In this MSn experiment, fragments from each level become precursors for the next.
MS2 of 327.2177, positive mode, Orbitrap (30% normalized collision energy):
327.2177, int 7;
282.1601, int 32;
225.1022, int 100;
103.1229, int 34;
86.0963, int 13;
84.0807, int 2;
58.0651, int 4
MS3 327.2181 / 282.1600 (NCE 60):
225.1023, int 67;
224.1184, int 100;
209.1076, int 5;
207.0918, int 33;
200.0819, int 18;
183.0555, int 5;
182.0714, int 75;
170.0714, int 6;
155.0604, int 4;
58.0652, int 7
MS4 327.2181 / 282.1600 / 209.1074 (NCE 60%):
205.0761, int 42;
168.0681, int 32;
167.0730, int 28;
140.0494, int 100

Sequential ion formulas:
C19H27N4O+, minus C2H7N gives C17H20N3O+, minus C3H7NO gives C14H13N2+
ADDUCT	[M+H]+
FORMULA	C19H26N4O
SMILES	[nH]1nc(-c2ccccc2C(=O)NCCCN(C)C)c2c1CCCC2
